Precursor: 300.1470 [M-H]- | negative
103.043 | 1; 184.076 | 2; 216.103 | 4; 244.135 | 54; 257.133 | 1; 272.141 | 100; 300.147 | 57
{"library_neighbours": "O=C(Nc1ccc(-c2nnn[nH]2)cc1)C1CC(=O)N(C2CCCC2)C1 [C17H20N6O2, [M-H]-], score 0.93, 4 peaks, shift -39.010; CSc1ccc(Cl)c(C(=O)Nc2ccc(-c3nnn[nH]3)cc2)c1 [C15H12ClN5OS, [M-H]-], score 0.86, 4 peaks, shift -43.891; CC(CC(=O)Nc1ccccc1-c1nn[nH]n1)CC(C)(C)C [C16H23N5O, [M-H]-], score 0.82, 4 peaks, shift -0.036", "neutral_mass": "301.1539", "formula": "C15H19N5O2", "precursor_ion": "C15H18N5O2-", "smiles": "C1CC(CCOC)(C(=O)Nc2ccc(-c3nnn[nH]3)cc2)C1", "instrument": "Bruker timsTOF Pro 2", "collision_energy": "20 eV", "ccs": "184.8"}
